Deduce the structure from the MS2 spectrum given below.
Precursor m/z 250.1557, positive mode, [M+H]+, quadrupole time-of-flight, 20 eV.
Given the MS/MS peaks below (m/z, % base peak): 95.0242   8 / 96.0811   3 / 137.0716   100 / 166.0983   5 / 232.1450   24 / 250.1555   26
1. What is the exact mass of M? 249.1477
2. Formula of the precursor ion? C13H20N3O2+
3. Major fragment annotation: 232.1450 C13H18N3O+; 166.0983 C8H12N3O+; 137.0716 C7H9N2O+; 95.0242 C4H3N2O+
4. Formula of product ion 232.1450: C13H18N3O+
5. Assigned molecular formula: C13H19N3O2
6. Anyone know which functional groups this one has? amide, alcohol, pyrrolidine, pyrazole
7. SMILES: CC(C)n1ccc(C(=O)N2CC(O)C3(CC3)C2)n1
